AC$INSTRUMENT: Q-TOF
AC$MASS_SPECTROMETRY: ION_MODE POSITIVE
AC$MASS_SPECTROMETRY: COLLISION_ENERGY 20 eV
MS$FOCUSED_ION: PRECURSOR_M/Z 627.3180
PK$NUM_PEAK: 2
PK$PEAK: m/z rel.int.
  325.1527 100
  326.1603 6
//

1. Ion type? [2M+Na]+
2. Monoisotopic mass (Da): 302.1630
3. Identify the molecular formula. C17H22N2O3
4. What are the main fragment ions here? 325.1527 C17H22N2NaO3+
5. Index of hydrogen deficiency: 8
